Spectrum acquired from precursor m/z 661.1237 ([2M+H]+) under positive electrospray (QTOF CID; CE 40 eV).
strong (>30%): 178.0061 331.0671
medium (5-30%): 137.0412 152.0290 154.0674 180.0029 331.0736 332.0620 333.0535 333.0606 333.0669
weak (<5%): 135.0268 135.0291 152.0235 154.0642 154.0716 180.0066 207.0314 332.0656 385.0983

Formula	C17H15ClN2OS
Precursor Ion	C34H31Cl2N4O2S2+
Name	3-chloro-2-{3-[(thiophen-3-yl)methyl]azetidine-1-carbonyl}-1H-indole
Smiles	C(c1ccsc1)C1CN(C(=O)c2[nH]c3ccccc3c2Cl)C1
